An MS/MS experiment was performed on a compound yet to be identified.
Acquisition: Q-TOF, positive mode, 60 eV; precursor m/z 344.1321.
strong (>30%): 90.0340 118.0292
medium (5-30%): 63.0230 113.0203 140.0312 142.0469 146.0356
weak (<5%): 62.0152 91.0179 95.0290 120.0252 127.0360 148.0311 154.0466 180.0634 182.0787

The [M+H]+ assignment implies a neutral mass of 344.1321 - 1.0073 = 343.1248 Da.
Accurate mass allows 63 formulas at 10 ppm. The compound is C17H15F2N5O (+1.0 ppm, 12 rings plus double bonds).
The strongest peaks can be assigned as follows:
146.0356 C7H4N3O+, loss of C10H12F2N2
142.0469 C7H6F2N+, loss of C10H10N4O
140.0312 C7H4F2N+, loss of C10H12N4O
113.0203 C6H3F2+, loss of C11H13N5O
90.0340 C6H4N+, loss of C11H12F2N4O
Annotated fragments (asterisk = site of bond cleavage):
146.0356 *C(=O)c1ccc2[nH]nnc2c1
113.0203 *c1ccc(F)cc1F
The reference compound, C1C(NC(=O)c2ccc3[nH]nnc3c2)CCN1c1ccc(F)cc1F, has the formula C17H15F2N5O.
